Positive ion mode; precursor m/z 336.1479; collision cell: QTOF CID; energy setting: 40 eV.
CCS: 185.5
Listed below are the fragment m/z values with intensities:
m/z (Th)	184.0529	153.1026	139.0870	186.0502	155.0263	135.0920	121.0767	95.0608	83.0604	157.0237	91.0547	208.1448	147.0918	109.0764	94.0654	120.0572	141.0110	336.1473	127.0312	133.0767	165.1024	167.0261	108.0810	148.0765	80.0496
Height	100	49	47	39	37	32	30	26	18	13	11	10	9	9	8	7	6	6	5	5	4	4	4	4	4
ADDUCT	[M+H]+
FORMULA	C17H22ClN3O2
SMILES	Cn1cc(C2CN(CCOc3cccc(Cl)c3)CC2CO)cn1
